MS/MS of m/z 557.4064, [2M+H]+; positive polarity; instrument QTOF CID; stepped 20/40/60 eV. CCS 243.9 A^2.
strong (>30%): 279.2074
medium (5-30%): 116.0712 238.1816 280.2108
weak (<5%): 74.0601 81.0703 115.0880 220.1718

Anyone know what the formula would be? C16H26N2O2. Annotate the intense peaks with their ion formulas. 279.2074 C16H27N2O2+; 81.0703 C6H9+. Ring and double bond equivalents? 5. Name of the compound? N-(1-acetylazetidin-3-yl)-3,3-dicyclobutylpropanamide. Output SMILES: C1CC(C(CC(=O)NC2CN(C(C)=O)C2)C2CCC2)C1.
